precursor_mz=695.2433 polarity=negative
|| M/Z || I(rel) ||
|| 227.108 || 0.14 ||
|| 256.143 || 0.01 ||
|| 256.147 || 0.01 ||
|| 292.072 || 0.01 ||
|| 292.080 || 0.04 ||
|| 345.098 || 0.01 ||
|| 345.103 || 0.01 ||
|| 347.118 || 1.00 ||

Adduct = [2M-H]-
Formula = C16H20N4O3S
Smiles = Cc1cc(NC(=O)c2cc(S(=O)(=O)NC3CC3)ccc2C)n(C)n1
Instrument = Bruker timsTOF Pro 2
Collision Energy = 40 eV
Ccs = 245.1
